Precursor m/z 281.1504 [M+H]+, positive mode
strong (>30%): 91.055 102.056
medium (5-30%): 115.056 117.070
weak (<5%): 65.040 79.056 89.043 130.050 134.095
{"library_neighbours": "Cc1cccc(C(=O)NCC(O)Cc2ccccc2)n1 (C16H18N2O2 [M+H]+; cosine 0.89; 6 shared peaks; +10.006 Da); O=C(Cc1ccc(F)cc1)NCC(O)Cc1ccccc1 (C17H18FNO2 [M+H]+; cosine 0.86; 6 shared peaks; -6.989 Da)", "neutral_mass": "280.1423", "formula": "C14H20N2O4", "rdbe": "6", "smiles": "COC(=O)N(C)CC(=O)NC(CO)Cc1ccccc1", "name": "methyl N-{[(1-hydroxy-3-phenylpropan-2-yl)carbamoyl]methyl}-N-methylcarbamate", "instrument": "Bruker timsTOF Pro 2", "collision_energy": "40 eV"}
